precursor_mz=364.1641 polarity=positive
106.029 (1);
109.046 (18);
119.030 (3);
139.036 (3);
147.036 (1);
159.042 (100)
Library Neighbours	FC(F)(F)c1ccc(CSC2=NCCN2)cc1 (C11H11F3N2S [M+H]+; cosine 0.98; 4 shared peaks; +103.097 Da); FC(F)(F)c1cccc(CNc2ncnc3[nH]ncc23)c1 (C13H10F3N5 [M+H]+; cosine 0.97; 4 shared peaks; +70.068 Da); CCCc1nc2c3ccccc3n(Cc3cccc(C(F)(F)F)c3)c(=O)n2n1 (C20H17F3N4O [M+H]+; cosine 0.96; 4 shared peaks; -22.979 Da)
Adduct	[M+H]+
Neutral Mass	363.1558
Formula	C19H20F3N3O
Fragments	159.042 C8H6F3+
Smiles	O=C(NC1CCN(Cc2cccc(C(F)(F)F)c2)CC1)c1ccncc1
Instrument	Bruker timsTOF Pro 2
Collision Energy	60 eV
Ccs	183.9
